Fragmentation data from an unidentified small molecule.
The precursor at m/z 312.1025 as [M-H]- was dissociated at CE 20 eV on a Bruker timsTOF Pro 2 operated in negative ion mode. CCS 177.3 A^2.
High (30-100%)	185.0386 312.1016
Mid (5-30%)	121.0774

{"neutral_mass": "313.1096", "precursor_ion": "C13H18N3O4S-", "fragments": "185.0386 C7H9N2O2S-; 121.0774 C7H9N2-", "formula": "C13H19N3O4S", "smiles": "CN(C)c1ccc(S(=O)(=O)N2CCCCC2C(=O)O)cn1"}
